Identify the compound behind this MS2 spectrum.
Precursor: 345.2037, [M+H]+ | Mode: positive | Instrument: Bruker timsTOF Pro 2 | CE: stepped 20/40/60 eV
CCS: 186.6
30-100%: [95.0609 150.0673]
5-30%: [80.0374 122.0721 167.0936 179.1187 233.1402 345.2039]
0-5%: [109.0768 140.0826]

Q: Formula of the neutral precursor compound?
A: C17H24N6O2
Q: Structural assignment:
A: CC(C)c1nc(C2(NC(=O)c3cnc(N(C)C)cn3)CCCC2)no1
